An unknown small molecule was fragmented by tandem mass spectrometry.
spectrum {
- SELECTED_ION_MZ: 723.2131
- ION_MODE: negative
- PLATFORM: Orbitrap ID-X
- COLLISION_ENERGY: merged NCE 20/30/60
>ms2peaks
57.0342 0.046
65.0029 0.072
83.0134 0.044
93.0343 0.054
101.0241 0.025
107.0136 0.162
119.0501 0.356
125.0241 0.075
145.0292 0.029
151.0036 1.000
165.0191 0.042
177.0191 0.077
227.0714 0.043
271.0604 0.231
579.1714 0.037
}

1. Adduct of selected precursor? [M-H]-
2. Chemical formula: C33H40O18
3. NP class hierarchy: Shikimates and Phenylpropanoids > Flavonoids > Flavanones
4. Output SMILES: CC1OC(OC2C(Oc3cc(O)c4c(c3)OC(c3ccc(O)cc3)CC4=O)OC(COC(=O)CC(C)(O)CC(=O)O)C(O)C2O)C(O)C(O)C1O
5. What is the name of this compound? Melitidin
6. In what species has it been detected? Citrus reticulata, Citrus deliciosa
